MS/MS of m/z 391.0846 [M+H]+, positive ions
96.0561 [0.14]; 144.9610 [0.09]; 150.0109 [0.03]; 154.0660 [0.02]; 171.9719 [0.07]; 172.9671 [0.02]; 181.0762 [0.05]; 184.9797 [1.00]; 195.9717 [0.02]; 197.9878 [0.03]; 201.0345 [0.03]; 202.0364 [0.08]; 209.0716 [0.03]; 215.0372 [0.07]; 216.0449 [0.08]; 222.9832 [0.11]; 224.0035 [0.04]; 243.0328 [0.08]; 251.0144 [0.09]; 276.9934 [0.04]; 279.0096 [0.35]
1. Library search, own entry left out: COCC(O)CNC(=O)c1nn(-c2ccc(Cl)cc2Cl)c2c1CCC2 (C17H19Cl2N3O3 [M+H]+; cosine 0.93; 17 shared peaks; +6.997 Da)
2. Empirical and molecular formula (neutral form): C17H16Cl2N6O
3. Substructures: amide; benzene ring; pyrazole; aryl chloride
4. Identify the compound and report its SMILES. Cn1ncc(CNC(=O)c2nn(-c3ccc(Cl)cc3Cl)c3c2CCC3)n1
5. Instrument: Bruker timsTOF Pro 2
6. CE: 60 eV
7. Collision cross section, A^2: 193.9
